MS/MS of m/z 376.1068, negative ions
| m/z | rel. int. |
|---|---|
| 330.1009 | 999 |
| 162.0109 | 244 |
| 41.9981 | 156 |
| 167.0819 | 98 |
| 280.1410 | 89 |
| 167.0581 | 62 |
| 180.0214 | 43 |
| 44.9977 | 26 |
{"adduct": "[M+HCOO]-", "candidate_formulas": "C17H18ClN3O2 (-0.5 ppm), C8H20ClFN7O2P (-0.8 ppm), C10H18ClN9S (-2.5 ppm), C12H21ClF3N3S (-3.3 ppm); 24 CHNOPSFCl formulas within 5 ppm", "formula": "C17H18ClN3O2", "fragments": "330.1009 C17H17ClN3O2-; 167.0819 C8H11N2O2-; 162.0109 C9H5ClN-; 41.9981 CNO-", "diagnostic_ions": "41.9981 = cyanate", "smiles": "NC(=O)C1(NC(=O)c2ccc(Cl)c3ncccc23)CCCCC1", "instrument": "Orbitrap ID-X", "collision_energy": "merged NCE 15/20/60"}
